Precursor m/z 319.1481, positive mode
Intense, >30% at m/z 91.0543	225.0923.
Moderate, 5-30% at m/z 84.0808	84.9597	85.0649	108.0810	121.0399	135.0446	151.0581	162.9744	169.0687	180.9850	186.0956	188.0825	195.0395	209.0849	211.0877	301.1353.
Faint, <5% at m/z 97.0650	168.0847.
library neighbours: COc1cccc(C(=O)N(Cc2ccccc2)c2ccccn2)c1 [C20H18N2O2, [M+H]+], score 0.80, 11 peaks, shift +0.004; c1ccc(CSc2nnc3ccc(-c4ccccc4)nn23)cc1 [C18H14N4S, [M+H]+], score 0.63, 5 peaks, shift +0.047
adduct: [M+H]+
candidate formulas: C10H22N8S2 (-0.2 ppm), C17H22N2O2S (+2.0 ppm), C12H17F3N6O (-2.4 ppm), C16H27ClO2S (-3.8 ppm); 23 CHNOPSFCl formulas within 5 ppm
formula: C17H22N2O2S
diagnostic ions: 91.0543 = benzyl/tropylium
smiles: O=C(NCCC(CCO)c1cccs1)NCc1ccccc1
instrument: Orbitrap ID-X
collision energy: 30% (normalized)
